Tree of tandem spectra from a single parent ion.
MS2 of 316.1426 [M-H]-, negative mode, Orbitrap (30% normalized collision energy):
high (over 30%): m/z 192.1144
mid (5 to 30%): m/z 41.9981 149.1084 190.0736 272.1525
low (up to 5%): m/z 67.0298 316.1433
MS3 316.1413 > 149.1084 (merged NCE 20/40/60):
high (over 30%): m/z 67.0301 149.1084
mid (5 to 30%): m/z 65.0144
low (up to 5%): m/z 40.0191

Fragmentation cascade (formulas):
C15H18N5O3- -(C6H5N3O3)-> C9H13N2-
FORMULA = C15H19N5O3
SMILES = O=C(O)Cn1ccc(NC(=O)c2cnn(C3CCCCC3)c2)n1
